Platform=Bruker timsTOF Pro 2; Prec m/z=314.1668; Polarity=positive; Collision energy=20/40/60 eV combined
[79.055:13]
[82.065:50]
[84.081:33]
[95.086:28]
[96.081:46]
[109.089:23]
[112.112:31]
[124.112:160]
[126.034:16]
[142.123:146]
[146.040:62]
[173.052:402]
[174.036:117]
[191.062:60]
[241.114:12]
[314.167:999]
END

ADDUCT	[M+H]+
CANDIDATE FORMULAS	C12H28ClN3O2S (+1.4 ppm), C18H20FN3O (+1.5 ppm), C8H21F2N9S (-4.3 ppm), C17H25ClFNO (-4.3 ppm), C11H17F2N9 (+6.5 ppm); 27 CHNOPSFCl formulas within 10 ppm
FORMULA	C18H20FN3O
GROUPS	amide, tertiary amine, benzene ring, pyridine, piperidine, aryl fluoride
SMILES	CC1(NC(=O)c2cc(F)cc3cccnc23)CN2CCC1CC2
